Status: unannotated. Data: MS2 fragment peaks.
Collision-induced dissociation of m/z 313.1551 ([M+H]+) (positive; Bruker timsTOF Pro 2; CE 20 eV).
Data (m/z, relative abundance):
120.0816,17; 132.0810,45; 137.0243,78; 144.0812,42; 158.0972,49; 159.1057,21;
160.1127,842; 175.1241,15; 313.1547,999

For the [M+H]+ case the neutral comes to 313.1551 - 1.0073 = 312.1478 Da.
Q: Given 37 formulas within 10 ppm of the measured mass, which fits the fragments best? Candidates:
C11H20N8OS -0.8 ppm, 98%
C18H20N2O3 +1.4 ppm, 98%
C15H21FN2O4 -2.3 ppm, 100%
C15H24N2O3S -9.4 ppm, 98%
Tied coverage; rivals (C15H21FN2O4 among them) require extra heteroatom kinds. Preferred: C18H20N2O3, +1.4 ppm, RDBE 10.
Here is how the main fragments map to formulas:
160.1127 C11H14N+, loss of C7H7NO3
158.0972 C11H12N+, loss of C7H9NO3
144.0812 C10H10N+, loss of C8H11NO3
137.0243 C7H5O3+, loss of C11H16N2
132.0810 C9H10N+, loss of C9H11NO3
Substructures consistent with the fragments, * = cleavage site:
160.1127 *CC1CCN(C)c2ccccc21
158.0972 *CC1CCN(C)c2ccccc21
144.0812 *C1CCN(C)c2ccccc21
137.0243 *C(=O)c1cc(O)cc(O)c1
Our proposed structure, c1(C(=O)NCC2CCN(C)c3ccccc32)cc(O)cc(O)c1, matches the formula C18H20N2O3.
